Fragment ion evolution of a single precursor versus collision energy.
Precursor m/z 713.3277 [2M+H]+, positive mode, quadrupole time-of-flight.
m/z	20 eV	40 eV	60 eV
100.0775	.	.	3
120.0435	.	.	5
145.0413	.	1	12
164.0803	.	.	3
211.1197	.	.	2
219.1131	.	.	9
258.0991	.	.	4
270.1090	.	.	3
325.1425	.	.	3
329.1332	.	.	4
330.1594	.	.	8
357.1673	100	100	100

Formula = C17H20N6O3
Smiles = CCn1c(C2CC(OC)CN2C(=O)c2ccc3cncn3c2)n[nH]c1=O
